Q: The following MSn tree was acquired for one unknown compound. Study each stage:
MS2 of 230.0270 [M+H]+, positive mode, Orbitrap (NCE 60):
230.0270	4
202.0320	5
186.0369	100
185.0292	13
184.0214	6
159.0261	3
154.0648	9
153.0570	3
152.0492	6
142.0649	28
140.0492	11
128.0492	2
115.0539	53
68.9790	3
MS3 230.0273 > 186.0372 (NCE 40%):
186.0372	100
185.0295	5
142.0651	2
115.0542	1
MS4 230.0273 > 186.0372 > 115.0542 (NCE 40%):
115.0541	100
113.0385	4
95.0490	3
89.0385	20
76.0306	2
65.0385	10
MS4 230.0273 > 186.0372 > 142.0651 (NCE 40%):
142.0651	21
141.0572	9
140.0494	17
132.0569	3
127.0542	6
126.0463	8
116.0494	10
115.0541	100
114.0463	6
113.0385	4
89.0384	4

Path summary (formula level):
C12H8NO2S+ -(CO2)-> C11H8NS+ -(CS)-> C10H8N+
Formula:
C12H7NO2S
Output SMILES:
O=C(O)c1cc2cc3ccccc3nc2s1
